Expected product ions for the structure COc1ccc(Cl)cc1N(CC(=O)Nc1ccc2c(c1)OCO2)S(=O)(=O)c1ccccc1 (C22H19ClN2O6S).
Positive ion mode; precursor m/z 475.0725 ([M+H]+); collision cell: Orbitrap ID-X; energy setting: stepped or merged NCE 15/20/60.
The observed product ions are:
170.037,100 C8H9ClNO+; 334.071,48; 155.013,33; 154.005,6 C7H5ClNO+; 117.057,3 C8H7N+; 137.047,3; 107.073,3 C7H9N+
